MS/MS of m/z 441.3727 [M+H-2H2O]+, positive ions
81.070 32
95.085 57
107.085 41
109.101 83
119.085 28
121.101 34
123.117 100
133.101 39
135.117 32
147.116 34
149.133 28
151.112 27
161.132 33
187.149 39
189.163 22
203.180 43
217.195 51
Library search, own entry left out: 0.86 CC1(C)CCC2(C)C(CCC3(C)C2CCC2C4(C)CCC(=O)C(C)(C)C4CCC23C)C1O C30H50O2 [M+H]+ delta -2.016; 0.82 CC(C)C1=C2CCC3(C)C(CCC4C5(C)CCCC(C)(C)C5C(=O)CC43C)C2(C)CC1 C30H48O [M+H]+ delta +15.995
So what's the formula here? C30H52O4
Precursor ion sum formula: C30H49O2+
To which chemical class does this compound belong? Prenol lipids / Triterpenoids
Assign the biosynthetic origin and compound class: Terpenoids; Triterpenoids; Dammarane and Protostane triterpenoids
Deduced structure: CC(C)=CCCC(C)(O)C1CCC2(C)C1C(O)CC1C3(C)CCC(O)C(C)(C)C3C(O)CC12C
Give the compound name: Protopanaxatriol
Most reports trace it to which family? Araliaceae
Which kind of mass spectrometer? Orbitrap ID-X
Which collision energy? NCE 30%
